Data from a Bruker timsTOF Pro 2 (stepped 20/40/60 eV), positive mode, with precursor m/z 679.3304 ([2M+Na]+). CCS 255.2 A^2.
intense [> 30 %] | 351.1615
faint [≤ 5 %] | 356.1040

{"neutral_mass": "328.1699", "formula": "C18H21FN4O"}
